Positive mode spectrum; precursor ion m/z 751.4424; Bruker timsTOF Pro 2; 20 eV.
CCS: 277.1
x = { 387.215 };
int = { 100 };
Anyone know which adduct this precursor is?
[2M+Na]+
What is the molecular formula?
C22H28N4O
